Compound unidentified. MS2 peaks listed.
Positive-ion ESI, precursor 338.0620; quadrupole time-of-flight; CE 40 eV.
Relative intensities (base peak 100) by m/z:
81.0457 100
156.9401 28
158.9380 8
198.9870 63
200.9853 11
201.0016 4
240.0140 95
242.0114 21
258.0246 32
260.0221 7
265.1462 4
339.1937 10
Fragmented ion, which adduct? [M+H]+
Determine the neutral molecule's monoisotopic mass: 337.0538
What's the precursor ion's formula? C13H17BrN5O+
Assign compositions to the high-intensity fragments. 240.0140 C9H11BrN3+, 198.9870 C7H8BrN2+, 81.0457 C4H5N2+
What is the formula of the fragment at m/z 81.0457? C4H5N2+
Loss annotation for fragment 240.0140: C4H6N2O
Candidate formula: C13H16BrN5O
Note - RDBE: 8
Can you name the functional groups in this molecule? amide, imidazole, pyrimidine, aryl bromide
Elucidated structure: CC(C)c1ncc(Br)c(C(=O)N(C)Cc2c[nH]cn2)n1
